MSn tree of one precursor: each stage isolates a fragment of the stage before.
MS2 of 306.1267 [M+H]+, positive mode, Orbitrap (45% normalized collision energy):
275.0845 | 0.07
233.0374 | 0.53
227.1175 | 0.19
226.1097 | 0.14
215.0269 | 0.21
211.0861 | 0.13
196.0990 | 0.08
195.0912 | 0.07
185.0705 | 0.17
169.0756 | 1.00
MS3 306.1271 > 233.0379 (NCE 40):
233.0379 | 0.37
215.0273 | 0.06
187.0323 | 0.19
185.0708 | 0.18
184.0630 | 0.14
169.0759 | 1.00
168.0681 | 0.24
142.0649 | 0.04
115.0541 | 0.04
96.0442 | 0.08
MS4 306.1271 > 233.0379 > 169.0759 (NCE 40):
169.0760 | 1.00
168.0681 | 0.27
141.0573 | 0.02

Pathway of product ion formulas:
C15H20N3O2S+ -(C4H11N)-> C11H9N2O2S+ -(O2S)-> C11H9N2+
1. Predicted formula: C15H19N3O2S
2. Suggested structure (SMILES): CC(C)c1cccc(Nc2ncccc2S(=O)(=O)NC)c1
